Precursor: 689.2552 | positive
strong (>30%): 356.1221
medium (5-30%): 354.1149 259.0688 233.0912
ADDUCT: [2M+Na]+
FORMULA: C16H19N3O5
FRAGMENTS: 356.1221 C16H19N3NaO5+; 259.0688 C11H12N2NaO4+
RDBE: 9
GROUPS: amide; imide; urea; furan
SMILES: O=C(CN1C(=O)C2CCCCC2C1=O)NC(=O)NCc1ccco1
INSTRUMENT: Bruker timsTOF Pro 2
COLLISION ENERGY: stepped 20/40/60 eV
CCS: 251.2
